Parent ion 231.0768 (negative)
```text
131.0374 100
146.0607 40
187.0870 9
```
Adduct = [M-H]-
Neutral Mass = 232.0848
Formula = C12H12N2O3
Precursor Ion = C12H11N2O3-
Fragments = 187.0870 C11H11N2O-
Smiles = O(C)c1ccc(-n2nc(C(=O)O)cc2C)cc1
Instrument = Orbitrap ID-X, MSn scans merged into one pseudo-MS2
Collision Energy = merged NCE 15/20/40/60
